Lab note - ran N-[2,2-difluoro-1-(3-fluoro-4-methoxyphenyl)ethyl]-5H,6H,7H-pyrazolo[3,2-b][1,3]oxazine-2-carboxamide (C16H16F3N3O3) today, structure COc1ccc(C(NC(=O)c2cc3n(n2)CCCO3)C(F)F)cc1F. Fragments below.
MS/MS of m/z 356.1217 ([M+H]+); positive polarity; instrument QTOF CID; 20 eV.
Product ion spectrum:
151.051/0.14 "C7H7N2O2+"; 189.053/1.00 "C9H8F3O+"; 356.122/0.02 "C16H17F3N3O3+"
CCS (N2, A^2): 251.8
